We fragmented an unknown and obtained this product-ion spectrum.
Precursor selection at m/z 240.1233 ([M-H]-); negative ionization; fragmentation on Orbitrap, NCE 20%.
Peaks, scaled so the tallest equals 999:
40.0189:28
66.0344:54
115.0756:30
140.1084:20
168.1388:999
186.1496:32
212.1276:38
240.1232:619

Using [M-H]-, the arithmetic 240.1233 + 1.0073 gives 241.1306 Da for M.
My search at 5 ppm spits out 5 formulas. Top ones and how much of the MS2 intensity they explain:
C6H20N5O3P +0.8 ppm, 8%
C13H20FNS +2.2 ppm, 7%
C10H21F2NOS -2.6 ppm, 89%
C12H19NO4 -3.4 ppm, 96%
Second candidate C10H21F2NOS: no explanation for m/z 115.0756. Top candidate C12H19NO4: C6H11O2-.
The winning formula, C12H19NO4, shows a -3.4 ppm deviation and RDBE 4.
Here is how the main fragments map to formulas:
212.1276 C11H18NO3-, loss of carbon monoxide (CO)
168.1388 C10H18NO-, loss of C2O3
115.0756 C6H11O2-, loss of C6H7NO2
66.0344 C4H4N-, loss of C8H14O4
Fragment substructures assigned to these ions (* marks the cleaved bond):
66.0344 *C1CCCN1*
The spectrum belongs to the C12H19NO4 compound CCC(C)(C)C(=O)C(=O)N1CCCC1C(=O)O.
